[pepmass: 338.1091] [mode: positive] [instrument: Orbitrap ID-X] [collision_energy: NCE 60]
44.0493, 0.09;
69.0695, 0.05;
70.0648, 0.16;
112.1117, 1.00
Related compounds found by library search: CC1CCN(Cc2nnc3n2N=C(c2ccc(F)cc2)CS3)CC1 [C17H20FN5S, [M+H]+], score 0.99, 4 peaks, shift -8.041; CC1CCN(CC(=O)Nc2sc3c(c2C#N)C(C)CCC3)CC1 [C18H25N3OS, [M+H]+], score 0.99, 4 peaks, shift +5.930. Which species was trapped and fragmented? [M+H]+. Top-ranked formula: C16H20ClN3OS. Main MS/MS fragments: 112.1117 C7H14N+; 70.0648 C4H8N+; 44.0493 C2H6N+. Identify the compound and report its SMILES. CC1CCN(Cc2nnc(SCc3ccc(Cl)cc3)o2)CC1.
